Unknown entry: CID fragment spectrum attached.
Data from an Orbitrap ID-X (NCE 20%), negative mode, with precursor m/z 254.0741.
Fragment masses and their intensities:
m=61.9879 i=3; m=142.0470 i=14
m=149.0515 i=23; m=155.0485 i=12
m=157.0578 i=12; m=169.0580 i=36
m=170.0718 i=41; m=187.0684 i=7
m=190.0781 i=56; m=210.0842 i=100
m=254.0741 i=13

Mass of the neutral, [M-H]- basis: 254.0741 + 1.0073 = 255.0814 Da
5 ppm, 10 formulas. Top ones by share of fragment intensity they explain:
C11H11F2N3O2 -2.2 ppm, 99%
C14H10FN3O +2.3 ppm, 44%
C6H17N5O2S2 -3.9 ppm, 55%
Result: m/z 190.0781 explained (C10H9FN3-, C11H11F2N3O2); not explained (C6H17N5O2S2).
Formula C11H11F2N3O2 matches the most product ion signal (-2.2 ppm, 7 rings plus double bonds).
Interpretation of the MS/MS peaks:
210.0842 C10H10F2N3-, loss of carbon dioxide (CO2)
190.0781 C10H9FN3-, loss of CHFO2
170.0718 C10H8N3-, loss of CH2F2O2
155.0485 C9H5N3-, loss of C2H5F2O2
Bond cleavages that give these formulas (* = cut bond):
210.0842 *Cn1nc(C)c2c(C(F)F)cc(C)nc21
We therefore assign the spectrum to C(F)(F)c1cc(C)nc2c1c(C)nn2CC(=O)O, a compound of formula C11H11F2N3O2.
